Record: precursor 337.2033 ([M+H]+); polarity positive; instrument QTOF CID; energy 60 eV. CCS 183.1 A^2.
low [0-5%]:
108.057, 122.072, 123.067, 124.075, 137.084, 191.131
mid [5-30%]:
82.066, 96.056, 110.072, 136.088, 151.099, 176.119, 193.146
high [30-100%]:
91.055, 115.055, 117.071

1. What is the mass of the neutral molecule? 336.1950
2. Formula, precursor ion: C20H25N4O+
3. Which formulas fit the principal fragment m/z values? 193.146 C10H17N4+; 117.071 C9H9+; 115.055 C9H7+; 91.055 C7H7+; 82.066 C5H8N+
4. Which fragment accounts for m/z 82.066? C5H8N+
5. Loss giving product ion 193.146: C10H8O
6. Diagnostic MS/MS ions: 91.055 = benzyl/tropylium
7. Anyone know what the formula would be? C20H24N4O
8. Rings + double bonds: 11
9. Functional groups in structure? amide; benzene ring; piperidine
10. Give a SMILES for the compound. O=C(C1Cc2ccccc2C1)N1CCC(c2nncn2C2CC2)CC1
